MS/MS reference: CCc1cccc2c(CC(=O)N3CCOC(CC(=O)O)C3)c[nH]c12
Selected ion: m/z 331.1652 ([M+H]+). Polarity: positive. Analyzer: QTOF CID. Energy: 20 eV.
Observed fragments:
128.0719:7[C6H10NO2+] 146.0818:38[C6H12NO3+] 158.0971:100[C11H12N+] 331.1662:63[C18H23N2O4+]
